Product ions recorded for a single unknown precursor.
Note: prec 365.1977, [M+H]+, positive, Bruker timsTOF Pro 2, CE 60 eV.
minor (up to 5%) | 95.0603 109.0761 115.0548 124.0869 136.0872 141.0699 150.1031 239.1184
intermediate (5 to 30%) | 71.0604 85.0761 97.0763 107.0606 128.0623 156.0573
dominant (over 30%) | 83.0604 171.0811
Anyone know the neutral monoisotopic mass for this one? 364.1899
State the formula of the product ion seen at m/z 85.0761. C4H9N2+
Neutral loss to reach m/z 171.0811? C9H14N4O
Chemical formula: C21H24N4O2
Hydrogen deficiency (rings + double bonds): 12
Proposed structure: C(C(=O)N1CCNCC1c1nccn1C)c1cccc2ccc(OC)cc12
